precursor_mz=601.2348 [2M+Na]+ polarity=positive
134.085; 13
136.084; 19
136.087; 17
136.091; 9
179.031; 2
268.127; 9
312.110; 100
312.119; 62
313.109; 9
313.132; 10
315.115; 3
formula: C15H16FN3O2
rdbe: 9
smiles: Cc1cc(C(=O)OCc2nnc(C)n2C2CC2)ccc1F
instrument: Bruker timsTOF Pro 2
collision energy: 60 eV
ccs: 240.6
